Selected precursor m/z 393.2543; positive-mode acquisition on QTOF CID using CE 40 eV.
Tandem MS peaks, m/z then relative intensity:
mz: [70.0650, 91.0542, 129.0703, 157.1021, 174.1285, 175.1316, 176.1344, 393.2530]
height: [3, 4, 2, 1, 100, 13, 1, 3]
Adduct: [M+H]+
Formula: C25H32N2O2
Smiles: O=C(CN1CCCC1Cc1ccccc1)NCC1(c2ccccc2)CCOCC1
